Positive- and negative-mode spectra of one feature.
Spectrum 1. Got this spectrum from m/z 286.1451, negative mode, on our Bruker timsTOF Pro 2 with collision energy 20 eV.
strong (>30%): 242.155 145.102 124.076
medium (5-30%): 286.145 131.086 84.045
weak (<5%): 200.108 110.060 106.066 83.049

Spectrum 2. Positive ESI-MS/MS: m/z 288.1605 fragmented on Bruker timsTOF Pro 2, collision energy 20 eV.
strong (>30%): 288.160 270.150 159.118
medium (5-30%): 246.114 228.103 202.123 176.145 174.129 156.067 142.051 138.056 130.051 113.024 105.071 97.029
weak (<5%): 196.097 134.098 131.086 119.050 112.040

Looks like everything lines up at 287.1524 from 286.1451 as [M-H]-; 287.1532 from 288.1605 as [M+H]+ neutral.
Composition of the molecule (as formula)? C17H21NO3
Top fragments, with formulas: from the [M+H]+ precursor, 270.150 C17H20NO2+, 159.118 C12H15+, 156.067 C7H10NO3+, 142.051 C6H8NO3+, 113.024 C5H5O3+
Which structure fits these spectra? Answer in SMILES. Cc1ccccc1C1CC(C)N(C(=O)C2(C(=O)O)CC2)C1
